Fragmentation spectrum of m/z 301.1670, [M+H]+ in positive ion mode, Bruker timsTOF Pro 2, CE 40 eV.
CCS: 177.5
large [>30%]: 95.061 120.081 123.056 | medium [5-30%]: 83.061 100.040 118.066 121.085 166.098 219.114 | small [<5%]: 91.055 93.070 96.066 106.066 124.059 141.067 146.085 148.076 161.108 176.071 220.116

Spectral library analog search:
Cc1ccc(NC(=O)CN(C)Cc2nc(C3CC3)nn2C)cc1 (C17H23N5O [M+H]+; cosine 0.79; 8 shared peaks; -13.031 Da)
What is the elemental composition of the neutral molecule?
C16H20N4O2
Composition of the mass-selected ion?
C16H21N4O2+
Double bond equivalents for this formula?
9
Can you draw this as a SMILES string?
Cc1ccc(NC(=O)CN(C)C(=O)Cn2ccnc2C)cc1
What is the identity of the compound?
2-[N-methyl-2-(2-methyl-1H-imidazol-1-yl)acetamido]-N-(4-methylphenyl)acetamide
